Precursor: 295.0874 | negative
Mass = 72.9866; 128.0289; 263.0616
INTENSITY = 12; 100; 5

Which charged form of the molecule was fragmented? [M-H]-. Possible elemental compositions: C12H16N4O3S (+1.2 ppm), C9H14F6N2O2 (-4.3 ppm), C10H18F5O2P (-6.0 ppm), C10H15F3N4OS (+9.5 ppm); 41 CHNOPSFCl formulas within 10 ppm. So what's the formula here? C12H16N4O3S. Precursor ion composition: C12H15N4O3S-. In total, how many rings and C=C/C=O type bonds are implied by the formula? 7. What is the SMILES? CCc1nnc(NC(=O)NC(COC)c2ccco2)s1. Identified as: 3-(5-ethyl-1,3,4-thiadiazol-2-yl)-1-[1-(furan-2-yl)-2-methoxyethyl]urea. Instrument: Bruker timsTOF Pro 2. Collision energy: 20/40/60 eV combined. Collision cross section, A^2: 173.9.
